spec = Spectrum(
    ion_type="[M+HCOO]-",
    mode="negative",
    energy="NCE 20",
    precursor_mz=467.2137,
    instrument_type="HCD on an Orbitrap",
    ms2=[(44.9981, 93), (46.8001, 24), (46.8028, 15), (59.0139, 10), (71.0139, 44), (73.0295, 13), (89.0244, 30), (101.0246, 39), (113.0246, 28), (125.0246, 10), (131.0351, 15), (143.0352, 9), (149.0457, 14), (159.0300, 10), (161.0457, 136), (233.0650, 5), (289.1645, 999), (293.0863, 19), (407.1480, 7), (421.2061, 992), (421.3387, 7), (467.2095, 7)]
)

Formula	C19H34O10
Np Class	Fatty acids; Fatty acyl glycosides
Smiles	C=CC(CCCCC)OC1OC(COC2OCC(O)C(O)C2O)C(O)C(O)C1O
Name	1-Octen-3-yl primeveroside
